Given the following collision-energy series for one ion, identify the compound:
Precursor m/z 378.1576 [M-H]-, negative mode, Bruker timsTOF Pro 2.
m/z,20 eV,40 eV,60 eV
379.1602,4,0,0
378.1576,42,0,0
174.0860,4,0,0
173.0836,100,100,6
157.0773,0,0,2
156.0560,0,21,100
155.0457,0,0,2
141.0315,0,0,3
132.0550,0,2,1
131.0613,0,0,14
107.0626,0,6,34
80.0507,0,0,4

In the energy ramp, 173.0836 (C9H9N4-) starts as the base peak and 156.0560 (C9H6N3-) ends as it.
- MS2 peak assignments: 173.0836 C9H9N4-; 156.0560 C9H6N3-; 131.0613 C8H7N2-
- Suggest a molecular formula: C20H21N5O3
- Elucidated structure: Cc1ccnc(-n2nccc2NC(=O)NC(C)c2ccc3c(c2)OCCO3)c1
